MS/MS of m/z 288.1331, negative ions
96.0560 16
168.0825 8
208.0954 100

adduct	[M-H]-
formula	C13H18F3N3O
fragments	208.0954 C9H13F3NO-; 168.0825 C9H11FNO-; 96.0560 C4H6N3-
smiles	O=C(CC1CCC(C(F)(F)F)CC1)NCc1ncc[nH]1
name	N-[(1H-imidazol-2-yl)methyl]-2-[4-(trifluoromethyl)cyclohexyl]acetamide
instrument	Bruker timsTOF Pro 2
collision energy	40 eV
ccs	171.5
